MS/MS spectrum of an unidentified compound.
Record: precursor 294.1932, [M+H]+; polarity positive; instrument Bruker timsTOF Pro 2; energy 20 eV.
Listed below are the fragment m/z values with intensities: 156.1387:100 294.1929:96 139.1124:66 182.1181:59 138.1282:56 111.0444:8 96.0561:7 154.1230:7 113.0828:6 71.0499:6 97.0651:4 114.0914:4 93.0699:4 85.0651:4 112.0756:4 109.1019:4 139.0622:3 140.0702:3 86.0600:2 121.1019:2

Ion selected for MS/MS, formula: C14H24N5O2+. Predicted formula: C14H23N5O2. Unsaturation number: 6. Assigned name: 3,3-dimethyl-N-[(2-methyl-2H-1,2,3-triazol-4-yl)methyl]-2-(oxolan-2-yl)azetidine-1-carboxamide. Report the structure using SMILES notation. Cn1ncc(CNC(=O)N2CC(C)(C)C2C2CCCO2)n1.
